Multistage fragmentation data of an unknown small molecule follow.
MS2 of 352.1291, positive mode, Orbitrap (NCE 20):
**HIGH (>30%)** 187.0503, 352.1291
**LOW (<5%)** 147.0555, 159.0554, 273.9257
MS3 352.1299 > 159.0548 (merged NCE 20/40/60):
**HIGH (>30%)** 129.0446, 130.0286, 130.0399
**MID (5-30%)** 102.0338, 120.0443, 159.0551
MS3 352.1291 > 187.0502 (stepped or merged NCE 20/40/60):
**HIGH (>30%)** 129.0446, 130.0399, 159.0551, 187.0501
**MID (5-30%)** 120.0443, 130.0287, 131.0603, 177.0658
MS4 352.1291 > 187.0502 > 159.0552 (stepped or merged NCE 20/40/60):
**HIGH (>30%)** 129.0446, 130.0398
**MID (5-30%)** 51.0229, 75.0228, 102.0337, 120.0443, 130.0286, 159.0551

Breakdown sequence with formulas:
C19H18N3O4+ -(C10H11NO3)-> C9H7N2O+
C19H18N3O4+ -(C9H11NO2)-> C10H7N2O2+ -(CO)-> C9H7N2O+
- So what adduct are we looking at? [M+H]+
- So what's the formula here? C19H17N3O4
- Chemotaxonomic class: Organic acids and derivatives > Carboxylic acids and derivatives > Amino acids, peptides, and analogues
- SMILES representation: O=C(Cn1cnc2ccccc2c1=O)NC(Cc1ccccc1)C(=O)O
